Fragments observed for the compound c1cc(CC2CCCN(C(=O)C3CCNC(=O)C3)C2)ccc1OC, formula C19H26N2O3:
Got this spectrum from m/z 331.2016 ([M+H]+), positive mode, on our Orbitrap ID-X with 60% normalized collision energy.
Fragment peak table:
# ++ [5-30%]
206.154 [C13H20NO+] / 147.080 [C10H11O+] / 126.055 [C6H8NO2+] / 70.065 [C4H8N+] / 55.054 [C4H7+] / 55.018 [C3H3O+]
# +++ [>30%]
121.065 [C8H9O+] / 98.060 [C5H8NO+]
